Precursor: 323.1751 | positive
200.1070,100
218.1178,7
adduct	[M+H]+
formula	C20H22N2O2
fragments	200.1070 C13H14NO+
rdbe	11
smiles	COc1ccccc1NC(=O)c1ccccc1N=C1CCCCC1
instrument	Orbitrap ID-X
collision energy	NCE 30%
